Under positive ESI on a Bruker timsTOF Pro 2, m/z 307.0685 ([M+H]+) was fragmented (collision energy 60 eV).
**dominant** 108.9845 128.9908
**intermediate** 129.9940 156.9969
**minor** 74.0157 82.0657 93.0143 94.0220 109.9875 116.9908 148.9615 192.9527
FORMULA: C12H16ClFN2O2S
SMILES: CNC1CCN(S(=O)(=O)c2cccc(Cl)c2F)CC1
